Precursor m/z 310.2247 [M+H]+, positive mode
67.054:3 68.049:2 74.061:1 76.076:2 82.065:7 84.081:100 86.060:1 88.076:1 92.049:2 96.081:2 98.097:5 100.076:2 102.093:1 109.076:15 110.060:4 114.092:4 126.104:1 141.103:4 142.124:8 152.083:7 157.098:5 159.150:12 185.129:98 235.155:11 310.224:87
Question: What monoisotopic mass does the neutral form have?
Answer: 309.2165
Question: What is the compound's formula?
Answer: C15H27N5O2
Question: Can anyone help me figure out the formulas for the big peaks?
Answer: 235.155 C12H19N4O+; 185.129 C9H17N2O2+; 159.150 C8H19N2O+; 152.083 C7H10N3O+; 142.124 C8H16NO+; 109.076 C6H9N2+; 84.081 C5H10N+; 82.065 C5H8N+
Question: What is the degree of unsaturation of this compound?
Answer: 5
Question: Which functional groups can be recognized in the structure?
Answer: alcohol; tertiary amine; urea; pyrrolidine; pyrazole
Question: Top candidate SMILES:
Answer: N(C)(CCO)C1CCN(C(=O)NCCc2cnn(C)c2)C1C
Question: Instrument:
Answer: Bruker timsTOF Pro 2
Question: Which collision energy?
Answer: 20/40/60 eV combined
Question: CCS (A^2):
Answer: 167.3
